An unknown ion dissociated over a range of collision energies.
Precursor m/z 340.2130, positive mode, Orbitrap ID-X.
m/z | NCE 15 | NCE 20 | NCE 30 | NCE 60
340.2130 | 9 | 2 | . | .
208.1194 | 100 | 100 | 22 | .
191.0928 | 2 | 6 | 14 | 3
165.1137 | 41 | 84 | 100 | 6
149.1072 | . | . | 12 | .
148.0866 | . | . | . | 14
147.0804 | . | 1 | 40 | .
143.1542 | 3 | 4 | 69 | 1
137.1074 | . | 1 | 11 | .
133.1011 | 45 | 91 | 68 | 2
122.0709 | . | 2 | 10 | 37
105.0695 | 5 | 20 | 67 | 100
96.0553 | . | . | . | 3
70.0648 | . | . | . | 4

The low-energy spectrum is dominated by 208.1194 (C9H14N5O+), the high-energy spectrum by 105.0695 (C8H9+).
{"adduct": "[M+H]+", "fragments": "208.1194 C9H14N5O+, 191.0928 C9H11N4O+, 165.1137 C8H13N4+, 149.1072 C9H13N2+, 148.0866 C8H10N3+, 147.0804 C10H11O+, 137.1074 C8H13N2+, 133.1011 C10H13+", "formula": "C19H25N5O", "smiles": "CCC(NC(=O)N1CCN(c2cccnn2)CC1)c1ccc(C)cc1"}
